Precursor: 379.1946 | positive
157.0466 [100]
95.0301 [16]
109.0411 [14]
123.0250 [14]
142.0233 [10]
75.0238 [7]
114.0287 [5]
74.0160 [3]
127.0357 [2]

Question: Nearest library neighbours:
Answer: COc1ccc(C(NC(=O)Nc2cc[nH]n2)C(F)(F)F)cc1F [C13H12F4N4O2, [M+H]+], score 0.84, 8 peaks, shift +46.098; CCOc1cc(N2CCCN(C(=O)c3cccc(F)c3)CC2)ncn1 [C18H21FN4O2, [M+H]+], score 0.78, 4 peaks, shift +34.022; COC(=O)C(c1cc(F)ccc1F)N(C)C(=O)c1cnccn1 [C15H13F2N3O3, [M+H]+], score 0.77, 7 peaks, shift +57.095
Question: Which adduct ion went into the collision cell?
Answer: [M+H]+
Question: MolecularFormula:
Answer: C19H24F2N4O2
Question: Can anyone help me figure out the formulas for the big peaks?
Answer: 157.0466 C8H7F2O+
Question: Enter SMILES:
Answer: COc1c(F)cc(CN2CCC(CNC(=O)c3cnn(C)c3)CC2)cc1F
Question: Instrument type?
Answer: Bruker timsTOF Pro 2
Question: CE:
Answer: 60 eV
Question: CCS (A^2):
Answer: 189.3
